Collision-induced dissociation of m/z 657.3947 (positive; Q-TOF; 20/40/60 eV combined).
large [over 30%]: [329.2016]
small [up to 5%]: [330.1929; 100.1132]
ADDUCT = [2M+H]+
FORMULA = C15H28N4O2S
SMILES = CCC1CN(C)CCCN1S(=O)(=O)c1cn(CC(C)C)cn1
NAME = 2-ethyl-4-methyl-1-{[1-(2-methylpropyl)-1H-imidazol-4-yl]sulfonyl}-1,4-diazepane
